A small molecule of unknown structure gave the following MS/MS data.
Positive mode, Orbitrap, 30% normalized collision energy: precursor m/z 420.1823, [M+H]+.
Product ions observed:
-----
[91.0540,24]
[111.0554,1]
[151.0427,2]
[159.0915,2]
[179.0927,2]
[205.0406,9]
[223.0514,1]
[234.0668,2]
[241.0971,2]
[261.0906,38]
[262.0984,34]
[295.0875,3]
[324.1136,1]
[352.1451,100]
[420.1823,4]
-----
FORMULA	C23H22FN5O2
SMILES	O=C(NCCCn1ccnc1)c1nn(-c2ccc(F)cc2)cc1OCc1ccccc1
